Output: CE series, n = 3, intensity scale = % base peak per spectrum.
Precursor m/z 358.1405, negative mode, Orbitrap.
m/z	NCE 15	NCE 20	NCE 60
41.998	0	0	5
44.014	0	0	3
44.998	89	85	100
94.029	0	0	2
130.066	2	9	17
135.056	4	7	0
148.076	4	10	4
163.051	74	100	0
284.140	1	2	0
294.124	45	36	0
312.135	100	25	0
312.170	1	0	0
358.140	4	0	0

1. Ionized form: [M+HCOO]-
2. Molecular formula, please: C17H19N3O3
3. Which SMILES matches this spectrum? COc1cc(CNC(=O)NC2c3ccccc3CC2O)ccn1
